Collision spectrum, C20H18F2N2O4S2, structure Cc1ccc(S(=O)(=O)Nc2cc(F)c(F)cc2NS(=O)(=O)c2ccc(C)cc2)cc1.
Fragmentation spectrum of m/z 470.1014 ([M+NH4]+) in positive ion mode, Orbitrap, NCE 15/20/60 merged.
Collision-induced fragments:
(263.045,100),(143.041,55) C6H5F2N2+,(139.021,19) C7H7OS+,(281.056,18),(298.059,9),(91.054,9) C7H7+,(218.065,7),(119.060,5),(109.064,4),(453.074,4) C20H19F2N2O4S2+,(155.049,3)
